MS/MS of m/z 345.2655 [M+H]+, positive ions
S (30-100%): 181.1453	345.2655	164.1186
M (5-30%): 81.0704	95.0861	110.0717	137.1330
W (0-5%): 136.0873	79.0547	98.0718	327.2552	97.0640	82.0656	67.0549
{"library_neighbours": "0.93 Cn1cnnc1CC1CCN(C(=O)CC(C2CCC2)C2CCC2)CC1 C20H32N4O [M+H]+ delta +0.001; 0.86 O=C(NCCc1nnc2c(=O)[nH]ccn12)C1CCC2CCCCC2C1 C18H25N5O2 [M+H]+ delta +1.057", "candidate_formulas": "C20H32N4O (+1.8 ppm), C18H37N2O2P (-3.0 ppm), C15H32F4N4 (+5.6 ppm), C13H29FN10 (+6.3 ppm), C17H36N4OS (-8.0 ppm); 11 CHNOPSFCl formulas within 10 ppm", "formula": "C20H32N4O", "fragments": "181.1453 C9H17N4+; 164.1186 C9H14N3+; 110.0717 C5H8N3+; 95.0861 C7H11+; 81.0704 C6H9+", "smiles": "Cn1cnnc1CC1CCN(C(=O)C2CCC3CCCCC3C2)CC1", "instrument": "Bruker timsTOF Pro 2", "collision_energy": "stepped 20/40/60 eV", "ccs": "190.8"}
